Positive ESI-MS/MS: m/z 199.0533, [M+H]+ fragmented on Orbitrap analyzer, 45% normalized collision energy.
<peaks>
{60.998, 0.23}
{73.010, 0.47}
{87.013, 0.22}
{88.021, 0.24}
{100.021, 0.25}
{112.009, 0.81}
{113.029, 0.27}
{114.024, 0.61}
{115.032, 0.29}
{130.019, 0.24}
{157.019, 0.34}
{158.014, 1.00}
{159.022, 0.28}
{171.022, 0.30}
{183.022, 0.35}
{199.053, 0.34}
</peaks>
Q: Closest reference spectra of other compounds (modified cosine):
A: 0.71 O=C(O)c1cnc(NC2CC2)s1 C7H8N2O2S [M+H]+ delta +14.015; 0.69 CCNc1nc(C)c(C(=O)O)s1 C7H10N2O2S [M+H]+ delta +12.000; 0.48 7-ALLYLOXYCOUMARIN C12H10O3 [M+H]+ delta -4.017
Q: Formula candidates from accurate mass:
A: C7H12ClFO3 (+0.6 ppm), C8H10N2O2S (-1.4 ppm), C8H7F5 (-3.9 ppm), C5H8F2N2O4 (+4.1 ppm), C16H6 (-4.7 ppm); 7 CHNOPSFCl formulas within 5 ppm
Q: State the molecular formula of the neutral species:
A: C8H10N2O2S
Q: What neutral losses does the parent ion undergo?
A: C2H4 (ethylene) to 171.022
Q: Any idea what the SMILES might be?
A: Cc1nc(NC2CC2)sc1C(=O)O
